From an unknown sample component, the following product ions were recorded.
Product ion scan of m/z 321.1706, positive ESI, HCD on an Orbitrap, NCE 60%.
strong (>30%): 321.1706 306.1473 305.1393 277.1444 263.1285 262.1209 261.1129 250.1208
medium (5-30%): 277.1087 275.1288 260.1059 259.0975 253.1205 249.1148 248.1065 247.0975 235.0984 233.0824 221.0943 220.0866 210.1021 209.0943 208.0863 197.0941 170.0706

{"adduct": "[M+H]+", "formula": "C19H20N4O", "smiles": "n12c(N3CCOCC3)cc(C(C)C)c(C#N)c1nc1ccccc12"}
